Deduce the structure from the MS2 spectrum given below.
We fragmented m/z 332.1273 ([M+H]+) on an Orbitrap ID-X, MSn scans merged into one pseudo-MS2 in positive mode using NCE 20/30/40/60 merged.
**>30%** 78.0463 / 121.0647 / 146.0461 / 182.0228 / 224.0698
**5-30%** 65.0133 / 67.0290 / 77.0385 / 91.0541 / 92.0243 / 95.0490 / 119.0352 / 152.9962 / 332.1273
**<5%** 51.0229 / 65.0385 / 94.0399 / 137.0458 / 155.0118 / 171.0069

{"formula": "C16H18ClN5O", "smiles": "COc1ccc(CNc2nc(Cl)nc3c2ncn3C(C)C)cc1"}
